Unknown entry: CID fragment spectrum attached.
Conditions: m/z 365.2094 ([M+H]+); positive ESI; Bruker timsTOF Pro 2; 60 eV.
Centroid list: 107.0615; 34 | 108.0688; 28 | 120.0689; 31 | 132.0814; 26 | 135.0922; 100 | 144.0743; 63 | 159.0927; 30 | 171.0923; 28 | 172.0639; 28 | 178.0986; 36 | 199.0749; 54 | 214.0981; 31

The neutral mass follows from [M+H]+ as 365.2094 - 1.0073 = 364.2021 Da.
Exam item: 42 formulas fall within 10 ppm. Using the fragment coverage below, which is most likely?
C17H25FN6O2 -0.5 ppm, 87%
C18H29N4O2P -1.9 ppm, 87%
C20H24N6O +2.6 ppm, 87%
Rather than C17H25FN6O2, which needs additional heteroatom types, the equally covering C20H24N6O is selected (+2.6 ppm, RDBE 12).
Subformula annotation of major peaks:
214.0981 C12H12N3O+, loss of C8H13N3
178.0986 C9H12N3O+, loss of C11H13N3
171.0923 C11H11N2+, loss of C9H14N4O
159.0927 C10H11N2+, loss of C10H14N4O
135.0922 C8H11N2+, loss of C12H14N4O
120.0689 C7H8N2+, loss of C13H17N4O
108.0688 C6H8N2+, loss of C14H17N4O
107.0615 C6H7N2+, loss of C14H18N4O
Annotation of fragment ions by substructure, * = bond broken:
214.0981 *C(=O)Nc1cnn(-c2ccc(C)cc2C)c1
178.0986 *C(=O)N1CCC(c2ncc[nH]2)CC1
171.0923 *c1cnn(-c2ccc(C)cc2C)c1
135.0922 *CCC(CC*)c1ncc[nH]1
The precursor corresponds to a C20H24N6O species with structure C1CN(C(=O)Nc2cnn(-c3ccc(C)cc3C)c2)CCC1c1ncc[nH]1.
